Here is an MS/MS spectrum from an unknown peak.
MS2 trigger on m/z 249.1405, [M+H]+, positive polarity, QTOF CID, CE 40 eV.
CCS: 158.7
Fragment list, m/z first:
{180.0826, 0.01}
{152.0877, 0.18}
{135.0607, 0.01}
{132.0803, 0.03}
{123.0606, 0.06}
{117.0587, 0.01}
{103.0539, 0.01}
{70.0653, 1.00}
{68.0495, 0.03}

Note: [M+H]+ assumed; M = 249.1405 - 1.0073 = 248.1332 Da.
formula_candidates=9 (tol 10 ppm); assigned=C14H17FN2O; error=+3.0 ppm; rdbe=7
Which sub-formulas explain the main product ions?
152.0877 C9H11FN+, loss of C5H7NO
132.0803 C9H10N+, loss of C5H8FNO
123.0606 C8H8F+, loss of C6H10N2O
70.0653 C4H8N+, loss of C10H10FNO; pyrrolinium (proline/pyrrolidine immonium)
Matched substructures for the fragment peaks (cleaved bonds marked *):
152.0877 *N1CCc2cc(F)ccc2C1
132.0803 *c1ccc2c(c1)CCN(*)C2
70.0653 *C1CCCN1
The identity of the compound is O=C(C1CCCN1)N1CCc2cc(F)ccc2C1, formula C14H17FN2O.
